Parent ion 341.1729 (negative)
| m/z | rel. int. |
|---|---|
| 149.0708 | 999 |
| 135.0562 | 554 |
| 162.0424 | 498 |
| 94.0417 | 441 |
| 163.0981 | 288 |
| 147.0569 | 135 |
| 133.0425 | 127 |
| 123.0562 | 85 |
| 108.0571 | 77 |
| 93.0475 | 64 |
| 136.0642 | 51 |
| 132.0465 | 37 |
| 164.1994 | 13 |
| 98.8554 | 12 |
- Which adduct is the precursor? [M-H]-
- What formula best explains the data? C17H22N6O2
- Fragment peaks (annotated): 149.0708 C8H9N2O-; 135.0562 C7H7N2O-; 94.0417 C4H4N3-
- Moieties: amide, piperazine, pyrimidine
- Structure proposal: C1CN(C(=O)CCc2c(C)nc(C)[nH]c2=O)CCN1c1ncccn1
- Name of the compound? 2,6-dimethyl-5-{3-oxo-3-[4-(pyrimidin-2-yl)piperazin-1-yl]propyl}-3,4-dihydropyrimidin-4-one
- MS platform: Bruker timsTOF Pro 2
- CE: 60 eV
- CCS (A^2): 261.1
